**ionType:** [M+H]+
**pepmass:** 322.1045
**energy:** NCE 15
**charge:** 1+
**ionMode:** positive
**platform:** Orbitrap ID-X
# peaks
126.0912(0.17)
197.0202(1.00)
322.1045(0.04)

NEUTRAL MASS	321.0970
FORMULA	C15H19N3OS2
RDBE	8
SMILES	Cc1ccc(-c2csc(NC(=O)CCC3CCNC3)n2)s1
